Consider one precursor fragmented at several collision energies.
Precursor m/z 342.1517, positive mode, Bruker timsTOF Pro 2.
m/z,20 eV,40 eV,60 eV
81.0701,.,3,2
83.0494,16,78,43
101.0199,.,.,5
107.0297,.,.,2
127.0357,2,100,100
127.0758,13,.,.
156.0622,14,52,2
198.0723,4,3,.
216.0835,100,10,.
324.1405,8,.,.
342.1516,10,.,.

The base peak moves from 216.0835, C10H12F2NO2+, at the lowest energy to 127.0357, C7H5F2+, at the highest.
ADDUCT	[M+H]+
FRAGMENTS	216.0835 C10H12F2NO2+, 156.0622 C8H8F2N+, 127.0758 C7H11O2+, 127.0357 C7H5F2+, 83.0494 C5H7O+
FORMULA	C17H21F2NO4
SMILES	c1(F)cccc(CN(CCC(=O)O)C(=O)CC2CCOCC2)c1F
NAME	3-{N-[(2,3-difluorophenyl)methyl]-2-(oxan-4-yl)acetamido}propanoic acid
